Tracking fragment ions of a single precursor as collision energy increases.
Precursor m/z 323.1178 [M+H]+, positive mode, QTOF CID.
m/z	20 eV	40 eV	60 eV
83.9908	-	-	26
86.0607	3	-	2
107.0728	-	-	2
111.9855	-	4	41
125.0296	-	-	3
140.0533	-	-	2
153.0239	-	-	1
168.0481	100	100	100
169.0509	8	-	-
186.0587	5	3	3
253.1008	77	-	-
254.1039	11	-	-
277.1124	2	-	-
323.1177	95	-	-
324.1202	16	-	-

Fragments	253.1008 C12H17N2O2S+, 168.0481 C8H10NOS+, 111.9855 C4H2NOS+, 83.9908 C3H2NS+
Formula	C14H18N4O3S
Smiles	s1cc(C(=O)N2CCOCC2c2ncon2)nc1C(C)(C)C
Name	4-(2-tert-butyl-1,3-thiazole-4-carbonyl)-3-(1,2,4-oxadiazol-3-yl)morpholine
